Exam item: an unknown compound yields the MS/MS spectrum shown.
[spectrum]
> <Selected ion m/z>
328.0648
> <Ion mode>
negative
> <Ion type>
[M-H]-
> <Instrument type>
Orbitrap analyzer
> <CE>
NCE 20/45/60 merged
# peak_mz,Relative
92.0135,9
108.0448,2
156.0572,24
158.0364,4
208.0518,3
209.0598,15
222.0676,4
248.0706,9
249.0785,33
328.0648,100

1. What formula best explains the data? C17H15NO4S
2. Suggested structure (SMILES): COc1ccc2cc(S(=O)(=O)Nc3cccc(O)c3)ccc2c1
